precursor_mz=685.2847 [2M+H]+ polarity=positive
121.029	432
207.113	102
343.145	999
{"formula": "C19H19FN2O3", "precursor_ion": "C38H39F2N4O6+", "fragments": "343.145 C19H20FN2O3+; 207.113 C11H15N2O2+; 121.029 C7H5O2+", "smiles": "N1(C(=O)c2cccc(O)c2)CCN(C(=O)Cc2cccc(F)c2)CC1", "instrument": "Bruker timsTOF Pro 2", "collision_energy": "stepped 20/40/60 eV", "ccs": "245.5"}
